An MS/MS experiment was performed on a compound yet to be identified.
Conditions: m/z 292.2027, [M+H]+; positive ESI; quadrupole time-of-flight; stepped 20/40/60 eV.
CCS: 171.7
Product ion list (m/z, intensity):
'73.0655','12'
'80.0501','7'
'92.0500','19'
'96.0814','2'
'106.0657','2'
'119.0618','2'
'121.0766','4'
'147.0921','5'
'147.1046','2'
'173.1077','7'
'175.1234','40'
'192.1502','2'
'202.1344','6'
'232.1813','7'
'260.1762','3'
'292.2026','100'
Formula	C16H25N3O2
Smiles	COC(C)(C)C(=O)NC1CCN(Cc2ccncc2)CC1
